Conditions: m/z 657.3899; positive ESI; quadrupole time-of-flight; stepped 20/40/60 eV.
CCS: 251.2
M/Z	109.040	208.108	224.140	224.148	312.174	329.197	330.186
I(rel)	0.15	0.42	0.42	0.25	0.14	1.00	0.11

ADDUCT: [2M+H]+
NEUTRAL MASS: 328.1899
FORMULA: C18H24N4O2
FRAGMENTS: 329.197 C18H25N4O2+, 224.140 C11H18N3O2+, 208.108 C10H14N3O2+, 109.040 C5H5N2O+
SMILES: Cn1cc(C2(C)CN(C(=O)CC(N)c3ccccc3)CCO2)cn1
